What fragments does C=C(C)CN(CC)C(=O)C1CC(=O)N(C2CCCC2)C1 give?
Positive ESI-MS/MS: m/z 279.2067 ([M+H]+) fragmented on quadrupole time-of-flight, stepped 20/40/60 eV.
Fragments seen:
peaks <- data.frame(mass = c(279.2070, 211.1446, 182.1181, 154.1226, 122.0970, 100.1124, 98.0968, 84.0807, 84.0444, 69.0699),
  rel_int = c(0.54, 0.45, 0.48, 0.06, 0.04, 0.30, 1.00, 0.03, 0.08, 0.07))
